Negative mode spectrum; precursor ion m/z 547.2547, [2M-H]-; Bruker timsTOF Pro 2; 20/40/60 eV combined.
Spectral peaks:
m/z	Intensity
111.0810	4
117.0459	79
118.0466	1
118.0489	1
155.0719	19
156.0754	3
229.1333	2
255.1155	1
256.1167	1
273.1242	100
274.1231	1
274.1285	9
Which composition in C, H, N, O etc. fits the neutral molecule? C15H18N2O3. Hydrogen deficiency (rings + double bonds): 8. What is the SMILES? O=C(CC(CC)(CC)C(=O)O)Nc1cccc(C#N)c1.
